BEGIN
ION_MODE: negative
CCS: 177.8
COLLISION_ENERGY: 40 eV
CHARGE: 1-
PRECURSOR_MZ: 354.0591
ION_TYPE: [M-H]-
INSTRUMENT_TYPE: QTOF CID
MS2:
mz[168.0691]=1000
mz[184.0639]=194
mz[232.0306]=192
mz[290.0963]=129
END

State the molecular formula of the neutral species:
C14H17N3O4S2
Can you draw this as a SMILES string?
CCN(C)S(=O)(=O)c1ccc(S(=O)(=O)Nc2ccccn2)cc1
